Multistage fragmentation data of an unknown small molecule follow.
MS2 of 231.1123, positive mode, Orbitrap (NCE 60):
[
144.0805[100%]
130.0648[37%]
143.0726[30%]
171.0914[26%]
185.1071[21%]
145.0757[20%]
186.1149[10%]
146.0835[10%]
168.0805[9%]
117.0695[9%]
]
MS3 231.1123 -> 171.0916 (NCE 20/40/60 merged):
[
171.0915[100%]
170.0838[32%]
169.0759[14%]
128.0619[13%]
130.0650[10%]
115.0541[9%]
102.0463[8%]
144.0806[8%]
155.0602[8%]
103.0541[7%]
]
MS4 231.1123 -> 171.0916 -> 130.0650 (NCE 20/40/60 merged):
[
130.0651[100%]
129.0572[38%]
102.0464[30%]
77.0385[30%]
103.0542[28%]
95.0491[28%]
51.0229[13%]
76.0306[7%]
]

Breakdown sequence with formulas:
C13H15N2O2+ -(C2H4O2)-> C11H11N2+ -(C2H3N)-> C9H8N+
Adduct	[M+H]+
Formula	C13H14N2O2
Smiles	Cc1cc(C)n(-c2ccc(CC(=O)O)cc2)n1
